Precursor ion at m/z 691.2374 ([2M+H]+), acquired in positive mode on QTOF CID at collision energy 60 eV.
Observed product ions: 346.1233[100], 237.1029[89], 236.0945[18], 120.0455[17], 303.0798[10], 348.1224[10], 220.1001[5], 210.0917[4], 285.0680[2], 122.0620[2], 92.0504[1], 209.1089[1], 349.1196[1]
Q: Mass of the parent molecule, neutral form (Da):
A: 345.1147
Q: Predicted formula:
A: C17H19N3O3S
Q: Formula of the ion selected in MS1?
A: C34H39N6O6S2+
Q: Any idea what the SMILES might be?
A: Cc1ccc(C(=O)N2CCc3ccc(S(=O)(=O)N(C)C)cc32)cn1
